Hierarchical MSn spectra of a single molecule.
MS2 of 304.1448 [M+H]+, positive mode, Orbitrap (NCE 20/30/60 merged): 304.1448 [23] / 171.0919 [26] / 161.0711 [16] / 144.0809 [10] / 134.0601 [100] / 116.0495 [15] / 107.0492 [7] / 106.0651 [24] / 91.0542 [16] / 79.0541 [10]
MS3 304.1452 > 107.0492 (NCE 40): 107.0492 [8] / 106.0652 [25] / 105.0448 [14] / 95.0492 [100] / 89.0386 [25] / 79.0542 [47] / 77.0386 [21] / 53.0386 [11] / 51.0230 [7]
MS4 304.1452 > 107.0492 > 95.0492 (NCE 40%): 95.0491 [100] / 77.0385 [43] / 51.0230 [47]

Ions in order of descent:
C19H18N3O+ -(C12H11N3)-> C7H7O+ -(C)-> C6H7O+
FORMULA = C19H17N3O
CLASS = Pyridoindoles
NP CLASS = Alkaloids > Anthranilic acid alkaloids > Benzodiazepine alkaloids
SMILES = CN1c2ccccc2C(=O)N2CCc3c([nH]c4ccccc34)C21
NAME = Evodiamine
MAIN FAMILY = Rutaceae
